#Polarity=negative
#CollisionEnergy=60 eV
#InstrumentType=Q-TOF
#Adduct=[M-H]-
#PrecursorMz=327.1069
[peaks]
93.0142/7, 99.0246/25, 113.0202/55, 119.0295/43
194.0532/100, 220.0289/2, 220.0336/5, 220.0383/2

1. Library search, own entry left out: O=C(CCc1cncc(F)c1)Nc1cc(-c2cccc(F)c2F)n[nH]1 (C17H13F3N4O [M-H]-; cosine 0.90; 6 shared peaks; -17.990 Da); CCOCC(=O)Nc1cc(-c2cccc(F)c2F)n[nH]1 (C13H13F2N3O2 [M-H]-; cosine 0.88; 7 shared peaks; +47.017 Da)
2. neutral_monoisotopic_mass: 328.1136
3. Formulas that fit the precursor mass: C17H14F2N4O (+1.9 ppm), C17H22F2S2 (+3.3 ppm), C11H17ClN8O2 (-6.5 ppm), C12H23ClFN2O3P (+7.0 ppm); 63 CHNOPSFCl formulas within 10 ppm
4. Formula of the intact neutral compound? C17H14F2N4O
5. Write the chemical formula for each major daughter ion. 220.0336 C10H4F2N3O-, 194.0532 C9H6F2N3-, 113.0202 C6H3F2-, 93.0142 C6H2F-
6. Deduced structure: C(Cc1ccccn1)C(=O)Nc1cc(-c2cccc(F)c2F)n[nH]1
